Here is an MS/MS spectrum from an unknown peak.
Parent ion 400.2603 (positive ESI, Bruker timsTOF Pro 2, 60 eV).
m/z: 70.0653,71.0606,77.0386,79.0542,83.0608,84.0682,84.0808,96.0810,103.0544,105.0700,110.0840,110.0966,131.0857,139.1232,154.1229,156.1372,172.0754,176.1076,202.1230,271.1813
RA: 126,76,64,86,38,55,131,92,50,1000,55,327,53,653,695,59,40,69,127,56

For [M+H]+ the neutral molecule weighs 400.2603 - 1.0073 = 399.2530.
Within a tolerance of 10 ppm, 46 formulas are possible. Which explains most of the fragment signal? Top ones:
C16H33N9OS +0.4 ppm, 99%
C23H33N3O3 +2.1 ppm, 98%
C17H34N7O2P +4.7 ppm, 99%
C16H30FN9O2 +5.9 ppm, 99%
Coverage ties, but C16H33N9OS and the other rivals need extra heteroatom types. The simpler C23H33N3O3 is right (+2.1 ppm; RDBE 9).
Fragment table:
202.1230 C13H16NO+, loss of C10H18N2O2
154.1229 C9H16NO+, loss of C14H18N2O2
139.1232 C8H15N2+, loss of C15H19NO3
110.0966 C7H12N+, loss of C16H22N2O3
105.0700 C8H9+, loss of C15H25N3O3
96.0810 C6H10N+, loss of C17H24N2O3
84.0808 C5H10N+, loss of C18H24N2O3; tetrahydropyridinium (piperidine type)
79.0542 C6H7+, loss of C17H27N3O3
70.0653 C4H8N+, loss of C19H26N2O3
These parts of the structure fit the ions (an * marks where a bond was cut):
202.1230 *CCN(CC*)C(=O)Cc1ccc(C)cc1
105.0700 *Cc1ccc(C)cc1
79.0542 *c1ccc(*)cc1
Identity: 3-{4-[2-(4-methylphenyl)acetyl]piperazin-1-yl}-1-(oxan-4-yl)piperidin-2-one, C23H33N3O3, structure Cc1ccc(CC(=O)N2CCN(C3CCCN(C4CCOCC4)C3=O)CC2)cc1.
